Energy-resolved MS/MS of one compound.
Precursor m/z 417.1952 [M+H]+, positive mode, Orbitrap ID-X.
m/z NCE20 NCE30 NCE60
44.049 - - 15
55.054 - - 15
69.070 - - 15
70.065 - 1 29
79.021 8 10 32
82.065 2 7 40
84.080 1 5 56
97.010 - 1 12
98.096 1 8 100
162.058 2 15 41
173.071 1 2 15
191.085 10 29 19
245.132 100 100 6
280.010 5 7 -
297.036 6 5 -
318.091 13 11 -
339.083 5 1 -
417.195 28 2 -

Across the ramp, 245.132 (C11H21N2O2S+) is the base peak at the low end and 98.096 (C6H12N+) at the high end.
Which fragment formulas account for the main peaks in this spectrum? 318.091 C15H16N3O3S+, 245.132 C11H21N2O2S+, 191.085 C7H15N2O2S+, 173.071 C10H9N2O+, 162.058 C6H12NO2S+, 98.096 C6H12N+, 84.080 C5H10N+, 82.065 C5H8N+. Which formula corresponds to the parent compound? C21H28N4O3S. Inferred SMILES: N1(S(=O)(=O)N2CCC(COc3ccc(-c4ccccc4)nn3)C2)CCCCCC1.
